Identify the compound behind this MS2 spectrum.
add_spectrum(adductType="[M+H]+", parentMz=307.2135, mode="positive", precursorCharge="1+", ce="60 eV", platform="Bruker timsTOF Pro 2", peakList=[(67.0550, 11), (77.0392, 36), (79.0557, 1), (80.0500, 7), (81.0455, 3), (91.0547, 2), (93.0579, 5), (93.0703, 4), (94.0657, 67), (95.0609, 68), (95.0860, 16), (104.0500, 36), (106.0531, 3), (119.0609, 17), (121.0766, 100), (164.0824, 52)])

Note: [M+H]+ assumed; M = 307.2135 - 1.0073 = 306.2062 Da.
At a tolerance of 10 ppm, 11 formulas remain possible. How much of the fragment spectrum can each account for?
C9H26N10S -0.1 ppm, 40%
C13H27FN4O3 -1.6 ppm, 5%
C16H26N4O2 +2.1 ppm, 97%
C9H23FN10O +7.2 ppm, 41%
C11H24F2N8 -9.7 ppm, 40%
Going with C16H26N4O2 here - most fragments fit it, +2.1 ppm off, RDBE 6.
Fragment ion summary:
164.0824 C8H10N3O+, loss of C8H17NO
121.0766 C7H9N2+, loss of C9H18N2O2
119.0609 C7H7N2+, loss of C9H20N2O2
104.0500 C7H6N+, loss of C9H21N3O2
95.0609 C5H7N2+, loss of C11H20N2O2
94.0657 C6H8N+, loss of C10H19N3O2
77.0392 C6H5+, loss of C10H22N4O2
Structural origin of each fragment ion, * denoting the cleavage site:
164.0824 *C(=O)NC1CCc2[nH]cnc2C1
121.0766 *C1CCc2[nH]cnc2C1
119.0609 *C1CCc2[nH]cnc2C1
94.0657 *NC1CCC(*)CC1
Structure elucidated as COCC1CCC(NC(=O)NC2CCc3[nH]cnc3C2)CC1; its formula is C16H26N4O2.
